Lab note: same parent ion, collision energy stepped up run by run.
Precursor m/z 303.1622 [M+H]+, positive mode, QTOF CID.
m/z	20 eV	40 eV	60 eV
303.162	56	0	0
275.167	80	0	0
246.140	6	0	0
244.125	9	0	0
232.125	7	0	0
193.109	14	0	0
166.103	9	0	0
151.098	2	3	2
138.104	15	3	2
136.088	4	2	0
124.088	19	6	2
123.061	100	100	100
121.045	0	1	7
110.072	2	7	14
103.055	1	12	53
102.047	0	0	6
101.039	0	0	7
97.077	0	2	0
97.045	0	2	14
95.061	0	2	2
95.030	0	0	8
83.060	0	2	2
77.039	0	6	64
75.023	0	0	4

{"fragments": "275.167 C15H20FN4+; 193.109 C9H13N4O+; 123.061 C8H8F+; 110.072 C5H8N3+; 97.045 C6H6F+; 77.039 C6H5+", "formula": "C16H19FN4O", "name": "4-[(5-fluoro-2-methylphenyl)methyl]-1-(1-methyl-1H-pyrazol-4-yl)piperazin-2-one", "smiles": "Cc1ccc(F)cc1CN1CCN(c2cnn(C)c2)C(=O)C1"}
